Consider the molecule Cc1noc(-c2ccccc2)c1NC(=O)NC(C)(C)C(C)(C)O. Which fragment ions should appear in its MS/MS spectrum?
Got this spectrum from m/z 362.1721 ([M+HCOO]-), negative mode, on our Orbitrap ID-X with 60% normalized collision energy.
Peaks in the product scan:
dominant (30-100%) at m/z 131.037, 41.998 [CNO-], 44.998.
intermediate (5-30%) at m/z 142.087 [C7H12NO2-].
minor (0-5%) at m/z 132.045.
